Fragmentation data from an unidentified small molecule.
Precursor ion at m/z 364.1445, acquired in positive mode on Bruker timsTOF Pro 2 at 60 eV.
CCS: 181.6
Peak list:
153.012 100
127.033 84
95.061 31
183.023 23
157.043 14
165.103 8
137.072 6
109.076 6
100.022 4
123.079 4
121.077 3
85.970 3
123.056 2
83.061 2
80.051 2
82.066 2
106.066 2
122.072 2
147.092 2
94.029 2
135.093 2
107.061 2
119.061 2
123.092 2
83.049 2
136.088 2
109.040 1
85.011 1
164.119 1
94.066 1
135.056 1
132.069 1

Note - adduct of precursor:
[M+H]+
Determine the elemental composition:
C16H21N5O3S
Can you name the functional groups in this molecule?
urea, pyrazole, thiazole
Suggested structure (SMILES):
Cn1cc(C2OCCCC2NC(=O)Nc2nc3c(s2)COCC3)cn1
